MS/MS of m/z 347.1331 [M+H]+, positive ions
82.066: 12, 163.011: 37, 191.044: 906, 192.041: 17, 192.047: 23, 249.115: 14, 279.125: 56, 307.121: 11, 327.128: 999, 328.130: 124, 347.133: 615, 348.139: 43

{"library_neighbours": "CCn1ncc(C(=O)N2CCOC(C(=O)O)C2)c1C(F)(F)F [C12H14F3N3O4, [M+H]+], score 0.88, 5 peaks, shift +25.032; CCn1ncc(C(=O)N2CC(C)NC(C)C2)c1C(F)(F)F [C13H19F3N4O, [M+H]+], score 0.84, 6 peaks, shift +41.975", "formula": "C14H17F3N4O3", "fragments": "327.128 C14H17F2N4O3+, 279.125 C13H16FN4O2+, 191.044 C7H6F3N2O+", "neutral_losses": "FH (hydrogen fluoride) to 327.128", "groups": "amide, lactam, piperidine, morpholine, pyrazole, trifluoromethyl", "smiles": "FC(F)(F)c1nn(CC)cc1C(=O)N1CCC2OCC(=O)NC2C1", "name": "6-[1-ethyl-3-(trifluoromethyl)-1H-pyrazole-4-carbonyl]-octahydro-2H-pyrido[4,3-b][1,4]oxazin-3-one", "instrument": "Bruker timsTOF Pro 2", "collision_energy": "20 eV", "ccs": "172.4"}
